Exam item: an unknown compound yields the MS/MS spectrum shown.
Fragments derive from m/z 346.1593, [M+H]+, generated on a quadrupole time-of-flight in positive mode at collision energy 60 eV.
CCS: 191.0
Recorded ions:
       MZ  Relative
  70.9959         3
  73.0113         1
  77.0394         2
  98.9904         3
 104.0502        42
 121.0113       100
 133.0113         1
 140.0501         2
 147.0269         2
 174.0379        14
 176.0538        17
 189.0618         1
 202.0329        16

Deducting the [M+H]+ adduct from the precursor gives 346.1593 - 1.0073 = 345.1520 Da.
Neutral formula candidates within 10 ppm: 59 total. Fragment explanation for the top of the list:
C15H24FN3O3S -0.6 ppm, 84%
C18H23N3O2S +2.7 ppm, 100%
C13H24ClN7S +5.2 ppm, 92%
Preferred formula C18H23N3O2S -- +2.7 ppm, RDBE 9, strongest fragment support.
So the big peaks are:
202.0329 C11H8NOS+, loss of C7H16N2O
176.0538 C10H10NS+, loss of C8H14N2O2
174.0379 C10H8NS+, loss of C8H16N2O2
Substructure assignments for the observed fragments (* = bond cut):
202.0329 *C(=O)c1sc(-c2ccccc2)nc1C
176.0538 *c1sc(-c2ccccc2)nc1C
174.0379 *c1sc(-c2ccccc2)nc1C
With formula C18H23N3O2S, the structure that explains the spectrum is CC(C)CC(NC(=O)c1sc(-c2ccccc2)nc1C)C(=O)NC.
